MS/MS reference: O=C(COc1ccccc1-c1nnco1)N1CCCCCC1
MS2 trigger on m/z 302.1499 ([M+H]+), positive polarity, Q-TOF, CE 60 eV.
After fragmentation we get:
mass rel_int annotation
65.039 5 C5H5+
70.065 2 C4H8N+
84.081 11 C5H10N+
91.055 3 C7H7+
93.034 16 C6H5O+
98.097 8 C6H12N+
112.112 2 C7H14N+
121.029 100
175.051 11 C9H7N2O2+
